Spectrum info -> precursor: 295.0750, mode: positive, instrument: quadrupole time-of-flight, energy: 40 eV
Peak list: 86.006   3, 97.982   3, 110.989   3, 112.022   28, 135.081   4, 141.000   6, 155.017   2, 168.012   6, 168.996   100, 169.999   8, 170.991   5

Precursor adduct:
[M+H-CH3OH]+
Neutral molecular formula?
C14H18N2O5S
Assign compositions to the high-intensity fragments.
168.996 C7H5O3S+; 141.000 C6H5O2S+; 112.022 C5H6NS+
Equivalents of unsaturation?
7
Q: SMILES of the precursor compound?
COC(=O)c1ccc(C(=O)NC2CCCN(C(=O)OC)C2)s1
What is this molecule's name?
methyl 3-[5-(methoxycarbonyl)thiophene-2-amido]piperidine-1-carboxylate
